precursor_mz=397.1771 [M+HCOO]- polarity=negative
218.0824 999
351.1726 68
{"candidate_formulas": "C21H24N2O3 (+0.6 ppm), C15H30Cl2N4O (-2.2 ppm), C16H33ClN2S2 (+4.3 ppm), C10H24N8O6 (-8.5 ppm), C18H34Cl2S (+8.7 ppm); 47 CHNOPSFCl formulas within 10 ppm", "formula": "C21H24N2O3", "precursor_ion": "C22H25N2O5-", "fragments": "351.1726 C21H23N2O3-; 218.0824 C12H12NO3-", "smiles": "CCc1ccccc1N1CC(C(=O)NCc2cccc(CO)c2)CC1=O", "instrument": "Bruker timsTOF Pro 2", "collision_energy": "20 eV", "ccs": "197.8"}
